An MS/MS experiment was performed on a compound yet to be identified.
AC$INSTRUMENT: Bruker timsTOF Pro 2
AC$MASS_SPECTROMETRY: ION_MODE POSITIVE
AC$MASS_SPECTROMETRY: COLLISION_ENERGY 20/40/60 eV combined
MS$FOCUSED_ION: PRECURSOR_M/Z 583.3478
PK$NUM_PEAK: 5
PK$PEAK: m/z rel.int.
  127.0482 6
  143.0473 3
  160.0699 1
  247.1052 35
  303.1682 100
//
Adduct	[2M+Na]+
Formula	C15H24N2O3
Smiles	Cc1ccc(CNC(=O)NCCO)c(OC(C)(C)C)c1
